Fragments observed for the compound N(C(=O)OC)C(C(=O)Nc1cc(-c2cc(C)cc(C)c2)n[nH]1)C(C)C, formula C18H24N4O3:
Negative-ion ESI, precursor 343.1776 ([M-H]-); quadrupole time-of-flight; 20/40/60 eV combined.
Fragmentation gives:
**major (> 30 %)** 311.1506
**moderate (5–30 %)** 186.1034 212.0822 268.0973 268.1462
CCS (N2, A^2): 206.3
